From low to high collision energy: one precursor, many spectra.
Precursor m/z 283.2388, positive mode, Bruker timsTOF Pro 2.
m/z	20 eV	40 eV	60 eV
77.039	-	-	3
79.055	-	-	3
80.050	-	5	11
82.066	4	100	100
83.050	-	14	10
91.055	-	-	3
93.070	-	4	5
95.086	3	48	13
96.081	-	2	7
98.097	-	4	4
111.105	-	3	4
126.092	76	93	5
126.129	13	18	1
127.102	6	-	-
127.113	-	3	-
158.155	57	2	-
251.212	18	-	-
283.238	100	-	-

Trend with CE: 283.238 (C16H31N2O2+) dominant early, 82.066 (C5H8N+) dominant late.
Give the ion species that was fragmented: [M+H]+
Formula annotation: C16H30N2O2
What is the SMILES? COC1(C)CC(N(C)C(=O)CC2CCNCC2)C1(C)C
